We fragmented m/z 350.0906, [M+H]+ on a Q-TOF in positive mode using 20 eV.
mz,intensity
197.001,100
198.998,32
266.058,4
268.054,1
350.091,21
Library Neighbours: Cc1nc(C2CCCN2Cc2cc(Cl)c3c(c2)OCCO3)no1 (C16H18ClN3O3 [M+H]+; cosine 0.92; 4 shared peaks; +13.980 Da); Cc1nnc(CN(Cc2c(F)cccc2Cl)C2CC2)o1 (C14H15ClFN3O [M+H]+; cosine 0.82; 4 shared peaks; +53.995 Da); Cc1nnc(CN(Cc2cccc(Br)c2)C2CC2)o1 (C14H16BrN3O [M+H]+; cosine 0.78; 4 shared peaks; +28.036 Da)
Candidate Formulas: C16H16ClN3O4 (+1.1 ppm), C17H12ClN7 (-2.7 ppm), C15H13F2N5OS (+7.0 ppm); 98 CHNOPSFCl formulas within 10 ppm
Formula: C16H16ClN3O4
Fragments: 266.058 C13H13ClNO3+, 197.001 C9H6ClO3+
Smiles: Cc1nc(C2CCCN2C(=O)c2cc(Cl)c3c(c2)OCCO3)no1
